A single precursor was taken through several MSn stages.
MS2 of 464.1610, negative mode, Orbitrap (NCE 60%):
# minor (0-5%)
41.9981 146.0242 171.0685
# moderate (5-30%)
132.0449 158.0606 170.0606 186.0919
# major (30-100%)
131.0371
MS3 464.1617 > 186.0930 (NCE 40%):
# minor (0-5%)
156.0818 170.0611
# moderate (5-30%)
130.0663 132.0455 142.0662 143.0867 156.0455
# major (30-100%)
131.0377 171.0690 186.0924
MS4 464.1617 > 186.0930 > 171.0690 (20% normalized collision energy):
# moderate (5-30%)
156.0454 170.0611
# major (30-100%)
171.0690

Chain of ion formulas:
C28H22N3O4- -(C16H10N2O3)-> C12H12NO- -(CH3)-> C11H9NO-
1. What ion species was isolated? [M-H]-
2. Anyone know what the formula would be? C28H23N3O4
3. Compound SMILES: O=C1Nc2ccccc2C1C1CCN(C(=O)c2cccc(N3C(=O)c4ccccc4C3=O)c2)CC1
